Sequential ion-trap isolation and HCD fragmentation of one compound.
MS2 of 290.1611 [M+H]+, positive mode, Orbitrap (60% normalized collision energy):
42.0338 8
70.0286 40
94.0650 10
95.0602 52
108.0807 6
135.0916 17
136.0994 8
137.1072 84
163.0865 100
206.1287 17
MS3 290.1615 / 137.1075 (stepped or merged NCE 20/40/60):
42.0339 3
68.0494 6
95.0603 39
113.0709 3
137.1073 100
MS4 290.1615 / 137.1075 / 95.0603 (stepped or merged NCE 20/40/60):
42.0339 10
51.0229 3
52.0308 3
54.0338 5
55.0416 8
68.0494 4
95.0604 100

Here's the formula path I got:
C14H20N5O2+, minus C6H7N3O2 gives C8H13N2+, minus C3H6 gives C5H7N2+
What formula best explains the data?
C14H19N5O2
Predicted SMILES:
Cc1noc(C(C)NC(=O)c2c3c(nn2C)CCCC3)n1
